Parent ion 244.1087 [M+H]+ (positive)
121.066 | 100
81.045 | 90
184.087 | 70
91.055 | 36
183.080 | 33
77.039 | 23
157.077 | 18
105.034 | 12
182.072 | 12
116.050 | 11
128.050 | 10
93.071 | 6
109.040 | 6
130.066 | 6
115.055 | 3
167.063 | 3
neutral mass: 243.1008
formula: C13H13N3O2
smiles: COC(C(=O)Nc1cnccn1)c1ccccc1
instrument: Bruker timsTOF Pro 2
collision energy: 40 eV
ccs: 161.0
